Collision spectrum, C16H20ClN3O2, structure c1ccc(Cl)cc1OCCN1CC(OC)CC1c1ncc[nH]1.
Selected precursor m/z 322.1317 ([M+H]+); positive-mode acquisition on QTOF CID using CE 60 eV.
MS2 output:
+++ > 30 %: 94.0658
++ 5–30 %: 78.0344 / 91.0547 / 93.0579 / 96.0813 / 80.0499 / 111.0000 / 120.0578 / 222.0688 / 155.0270 / 77.0393 / 92.0500
CCS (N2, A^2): 175.7
